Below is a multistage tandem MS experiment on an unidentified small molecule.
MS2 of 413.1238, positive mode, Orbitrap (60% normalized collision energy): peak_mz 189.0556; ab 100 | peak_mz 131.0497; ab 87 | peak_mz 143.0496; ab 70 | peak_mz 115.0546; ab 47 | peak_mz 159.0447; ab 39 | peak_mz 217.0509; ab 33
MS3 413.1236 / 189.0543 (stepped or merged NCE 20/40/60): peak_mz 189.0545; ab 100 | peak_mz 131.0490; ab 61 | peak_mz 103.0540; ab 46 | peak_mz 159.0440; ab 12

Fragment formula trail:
C22H21O8+, minus C11H12O5 gives C11H9O3+
Adduct: [M+H]+
Formula: C22H20O8
Smiles: COc1cc(C2c3cc4c(cc3C(=O)C3COC(=O)C32)OCO4)cc(OC)c1OC
Name: Podophyllotoxone
